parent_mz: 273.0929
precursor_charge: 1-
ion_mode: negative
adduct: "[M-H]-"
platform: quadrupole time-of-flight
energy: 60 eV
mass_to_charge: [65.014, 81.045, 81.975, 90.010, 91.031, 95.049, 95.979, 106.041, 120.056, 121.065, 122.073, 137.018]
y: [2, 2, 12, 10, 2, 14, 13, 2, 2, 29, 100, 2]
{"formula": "C12H14N6S", "smiles": "Cc1nc(C2CCN(c3snc(C)c3C#N)C2)n[nH]1"}
